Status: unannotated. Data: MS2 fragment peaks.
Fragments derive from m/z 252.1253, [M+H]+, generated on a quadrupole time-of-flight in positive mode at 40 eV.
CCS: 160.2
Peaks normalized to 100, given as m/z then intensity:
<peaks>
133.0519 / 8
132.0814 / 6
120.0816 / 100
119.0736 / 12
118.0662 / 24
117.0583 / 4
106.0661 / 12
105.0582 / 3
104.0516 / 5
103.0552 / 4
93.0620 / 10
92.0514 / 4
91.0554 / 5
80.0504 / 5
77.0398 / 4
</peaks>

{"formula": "C14H13N5", "smiles": "N#Cc1cncc(N2CCC(c3ccncc3)C2)n1"}
